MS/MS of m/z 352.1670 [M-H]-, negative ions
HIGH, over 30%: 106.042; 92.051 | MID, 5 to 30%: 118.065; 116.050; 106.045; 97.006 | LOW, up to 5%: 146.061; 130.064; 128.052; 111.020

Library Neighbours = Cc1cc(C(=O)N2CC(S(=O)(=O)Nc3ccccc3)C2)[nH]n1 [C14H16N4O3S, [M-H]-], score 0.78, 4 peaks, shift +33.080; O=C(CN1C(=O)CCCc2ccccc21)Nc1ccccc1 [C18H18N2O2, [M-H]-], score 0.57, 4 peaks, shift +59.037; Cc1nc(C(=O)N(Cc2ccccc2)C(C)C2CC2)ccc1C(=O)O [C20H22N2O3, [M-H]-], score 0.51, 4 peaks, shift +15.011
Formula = C20H23N3O3
Precursor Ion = C20H22N3O3-
Smiles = COc1ccc(CCNC(=O)NC2CCN(c3ccccc3)C2=O)cc1
Instrument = Bruker timsTOF Pro 2
Collision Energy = 60 eV
Ccs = 189.9
